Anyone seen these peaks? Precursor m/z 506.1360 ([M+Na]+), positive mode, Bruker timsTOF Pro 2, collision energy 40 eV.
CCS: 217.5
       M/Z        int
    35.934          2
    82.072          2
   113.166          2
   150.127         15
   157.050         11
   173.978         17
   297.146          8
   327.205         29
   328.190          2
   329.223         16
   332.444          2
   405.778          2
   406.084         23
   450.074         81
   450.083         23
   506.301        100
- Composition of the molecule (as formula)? C24H25N3O6S
- Structural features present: lactam; aniline nitrogen; sulfonamide; carbamate; benzene ring
- Resolved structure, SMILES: CC(C)(C)OC(=O)NCCOc1cccc(NS(=O)(=O)c2ccc3c4c(cccc24)C(=O)N3)c1
